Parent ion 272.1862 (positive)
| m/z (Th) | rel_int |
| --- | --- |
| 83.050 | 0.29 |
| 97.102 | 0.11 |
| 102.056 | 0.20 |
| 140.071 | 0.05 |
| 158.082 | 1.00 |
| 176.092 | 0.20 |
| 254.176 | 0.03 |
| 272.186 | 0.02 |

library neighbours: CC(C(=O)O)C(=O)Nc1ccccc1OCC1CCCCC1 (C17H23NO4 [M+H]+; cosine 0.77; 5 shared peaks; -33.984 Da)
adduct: [M+H]+
formula: C14H25NO4
smiles: CC1CCC(OCC(=O)NC(C)C(C)C(=O)O)CC1
instrument: Bruker timsTOF Pro 2
collision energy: stepped 20/40/60 eV
ccs: 168.8
